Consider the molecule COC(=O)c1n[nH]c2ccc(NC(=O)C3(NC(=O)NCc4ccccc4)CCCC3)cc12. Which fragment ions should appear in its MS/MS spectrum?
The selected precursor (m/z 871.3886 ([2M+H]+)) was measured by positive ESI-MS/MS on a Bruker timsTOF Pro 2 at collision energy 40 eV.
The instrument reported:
245.1288:1000 C14H17N2O2+,217.1336:398 C13H17N2O+,303.1454:271 C15H19N4O3+,84.0814:134 C5H10N+
CCS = 284.8
